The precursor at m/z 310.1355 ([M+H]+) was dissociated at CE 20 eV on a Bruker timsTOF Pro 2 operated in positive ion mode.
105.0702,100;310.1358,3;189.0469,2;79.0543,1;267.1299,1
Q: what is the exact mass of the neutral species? 309.1277
Possible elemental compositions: C18H16FN3O (+1.6 ppm), C10H23N5O2S2 (-3.5 ppm), C13H16F5N3 (+5.8 ppm), C14H25Cl2NO2 (+6.4 ppm), C12H21ClFN3O3 (+8.7 ppm); 33 CHNOPSFCl formulas within 10 ppm
Identify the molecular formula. C18H16FN3O
Structure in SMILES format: Cc1cccc(CNC(=O)c2ccn(-c3ccccc3F)n2)c1
